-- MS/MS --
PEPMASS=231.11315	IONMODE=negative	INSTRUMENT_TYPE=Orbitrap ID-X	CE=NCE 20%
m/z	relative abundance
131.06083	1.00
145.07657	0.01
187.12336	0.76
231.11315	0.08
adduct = [M-H]-
neutral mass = 232.1212
formula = C13H16N2O2
smiles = CC(C)C(C(=O)O)n1c(C)nc2ccccc21
name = 3-methyl-2-(2-methyl-1H-1,3-benzodiazol-1-yl)butanoic acid
